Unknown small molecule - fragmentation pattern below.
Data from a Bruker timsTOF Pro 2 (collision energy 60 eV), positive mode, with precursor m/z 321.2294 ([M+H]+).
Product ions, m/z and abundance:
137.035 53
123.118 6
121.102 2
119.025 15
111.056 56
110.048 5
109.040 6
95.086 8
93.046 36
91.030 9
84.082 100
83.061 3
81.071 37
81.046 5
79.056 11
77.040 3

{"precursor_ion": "C17H29N4O2+", "formula": "C17H28N4O2", "rdbe": "6", "smiles": "CCOc1ncccc1NC(=O)NC1CC(C)(C)NC(C)(C)C1"}
